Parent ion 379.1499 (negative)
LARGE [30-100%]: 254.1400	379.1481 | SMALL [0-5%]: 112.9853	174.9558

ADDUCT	[M-H]-
NEUTRAL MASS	380.1572
FORMULA	C17H19F3N6O
SMILES	CCC1CN(C(=O)NCC(F)(F)F)CC1c1cnc2cnc3[nH]ccc3n12
NAME	Upadacitinib
INSTRUMENT	Orbitrap ID-X
COLLISION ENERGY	NCE 20%
